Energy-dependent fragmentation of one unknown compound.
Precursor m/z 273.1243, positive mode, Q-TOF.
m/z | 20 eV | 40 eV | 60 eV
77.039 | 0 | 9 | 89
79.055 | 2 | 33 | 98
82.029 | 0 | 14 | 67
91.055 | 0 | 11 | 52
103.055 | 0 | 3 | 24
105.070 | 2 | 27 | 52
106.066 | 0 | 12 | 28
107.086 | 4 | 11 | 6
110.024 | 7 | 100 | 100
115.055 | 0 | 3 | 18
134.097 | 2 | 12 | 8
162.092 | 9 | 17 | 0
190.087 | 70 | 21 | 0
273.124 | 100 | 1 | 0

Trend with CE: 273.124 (C15H17N2O3+) dominant early, 110.024 (C5H4NO2+) dominant late.
1. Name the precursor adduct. [M+H]+
2. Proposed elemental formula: C15H16N2O3
3. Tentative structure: Cc1cc(CN2C(=O)C3C4C=CC(CC4)C3C2=O)no1
4. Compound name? 4-[(5-methyl-1,2-oxazol-3-yl)methyl]-4-azatricyclo[5.2.2.0,2,6]undec-8-ene-3,5-dione
